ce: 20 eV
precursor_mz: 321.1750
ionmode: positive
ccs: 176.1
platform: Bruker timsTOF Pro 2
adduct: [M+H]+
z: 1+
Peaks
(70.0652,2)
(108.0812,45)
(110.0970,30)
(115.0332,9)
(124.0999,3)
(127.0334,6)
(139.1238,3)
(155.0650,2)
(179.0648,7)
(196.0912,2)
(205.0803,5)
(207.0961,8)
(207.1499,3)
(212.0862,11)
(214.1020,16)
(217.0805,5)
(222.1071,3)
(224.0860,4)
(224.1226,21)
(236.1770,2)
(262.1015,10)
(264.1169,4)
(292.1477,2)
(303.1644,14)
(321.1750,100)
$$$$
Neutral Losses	H2O (water) to 303.1644
Formula	C16H24N4OS
Groups	amide; secondary amine; piperidine; thiazole
Smiles	O=C(CNC1CC1)N(Cc1nccs1)C1CC12CCNCC2
Name	N-{6-azaspiro[2.5]octan-1-yl}-2-(cyclopropylamino)-N-[(1,3-thiazol-2-yl)methyl]acetamide
